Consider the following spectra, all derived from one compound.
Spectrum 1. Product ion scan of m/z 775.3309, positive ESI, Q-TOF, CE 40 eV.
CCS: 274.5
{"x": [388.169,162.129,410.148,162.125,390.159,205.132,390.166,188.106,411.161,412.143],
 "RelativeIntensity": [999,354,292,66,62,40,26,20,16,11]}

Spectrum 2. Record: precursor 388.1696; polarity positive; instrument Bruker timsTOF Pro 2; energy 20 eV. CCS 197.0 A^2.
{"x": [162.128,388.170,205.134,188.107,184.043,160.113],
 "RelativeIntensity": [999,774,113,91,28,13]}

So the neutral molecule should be 387.1618 from 775.3309 as [2M+H]+, 387.1623 from 388.1696 as [M+H]+.
Formula: C20H25N3O3S
Fragments: from the [2M+H]+ precursor, 388.169 C20H26N3O3S+, 205.132 C12H17N2O+, 162.129 C11H16N+
Smiles: CC(NC(=O)N1CCC(c2ccccc2)CC1)c1cccc(S(N)(=O)=O)c1
